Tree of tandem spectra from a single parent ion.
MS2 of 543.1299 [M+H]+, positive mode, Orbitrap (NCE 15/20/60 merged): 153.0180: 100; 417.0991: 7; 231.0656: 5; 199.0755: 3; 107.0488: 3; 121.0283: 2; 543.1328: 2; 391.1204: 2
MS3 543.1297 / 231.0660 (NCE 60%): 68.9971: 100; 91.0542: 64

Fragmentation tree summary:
C30H23O10+, minus C17H12O6 gives C13H11O4+
Formula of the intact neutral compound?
C30H22O10
Identify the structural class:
Flavonoids / Biflavonoids and polyflavonoids
Which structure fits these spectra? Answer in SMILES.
O=C1c2c(O)cc(O)cc2OC(c2ccc(O)cc2)C1C1C(=O)c2c(O)cc(O)cc2OC1c1ccc(O)cc1
What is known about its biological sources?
Stellera chamaejasme, Wikstroemia sikokiana, Diphysa robinioides, among others
